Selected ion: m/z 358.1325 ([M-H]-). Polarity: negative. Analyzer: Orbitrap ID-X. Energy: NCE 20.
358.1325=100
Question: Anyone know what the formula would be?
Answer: C19H22ClN3O2
Question: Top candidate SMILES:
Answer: CC(=O)NC1CCC(NC(=O)c2cc(-c3ccc(Cl)cc3)c[nH]2)CC1
